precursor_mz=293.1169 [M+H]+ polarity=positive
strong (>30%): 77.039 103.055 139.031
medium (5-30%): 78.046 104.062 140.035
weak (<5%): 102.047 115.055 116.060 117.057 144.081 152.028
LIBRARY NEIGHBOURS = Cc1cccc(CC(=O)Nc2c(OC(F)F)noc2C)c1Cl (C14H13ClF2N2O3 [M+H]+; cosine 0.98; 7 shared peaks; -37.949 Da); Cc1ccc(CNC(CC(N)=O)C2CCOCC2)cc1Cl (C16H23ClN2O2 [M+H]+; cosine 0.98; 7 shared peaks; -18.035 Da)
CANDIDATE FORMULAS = C14H17ClN4O (+1.8 ppm), C7H19F2N4O4P (-5.4 ppm), C8H19ClF2N4O3 (-6.0 ppm), C9H17ClF4N4 (+6.3 ppm), C7H11F3N10 (-8.2 ppm); 41 CHNOPSFCl formulas within 10 ppm
FORMULA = C14H17ClN4O
SMILES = CNC(=O)Cn1cc(NCc2ccc(Cl)cc2C)cn1
INSTRUMENT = Bruker timsTOF Pro 2
COLLISION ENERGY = 60 eV
CCS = 173.1
